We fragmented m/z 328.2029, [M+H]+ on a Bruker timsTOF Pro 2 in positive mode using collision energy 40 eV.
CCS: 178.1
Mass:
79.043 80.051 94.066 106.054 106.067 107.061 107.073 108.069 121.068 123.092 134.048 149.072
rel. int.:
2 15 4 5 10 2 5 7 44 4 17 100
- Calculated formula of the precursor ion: C19H26N3O2+
- Exercise: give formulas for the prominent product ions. 149.072 C8H9N2O+; 134.048 C7H6N2O+; 123.092 C7H11N2+; 108.069 C6H8N2+; 107.073 C7H9N+; 106.067 C7H8N+; 106.054 C6H6N2+; 80.051 C5H6N+
- Annotate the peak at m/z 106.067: C7H8N+
- Loss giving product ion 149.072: C11H17NO
- Which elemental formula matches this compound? C19H25N3O2
- Substructures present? methoxy, urea, benzene ring, pyridine
- SMILES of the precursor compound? COc1ccc(CCC(C)NC(=O)NC(C)c2ccncc2)cc1
